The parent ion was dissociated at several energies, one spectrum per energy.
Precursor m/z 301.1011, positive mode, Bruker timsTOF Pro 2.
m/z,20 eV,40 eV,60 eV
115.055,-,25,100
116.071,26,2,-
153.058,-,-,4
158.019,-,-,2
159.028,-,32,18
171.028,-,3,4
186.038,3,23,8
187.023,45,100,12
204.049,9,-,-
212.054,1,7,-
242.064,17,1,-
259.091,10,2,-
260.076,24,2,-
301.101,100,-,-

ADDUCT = [M+H]+
FORMULA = C16H16N2O2S
SMILES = CC(=O)N1CC(NC(=O)c2cscc2-c2ccccc2)C1
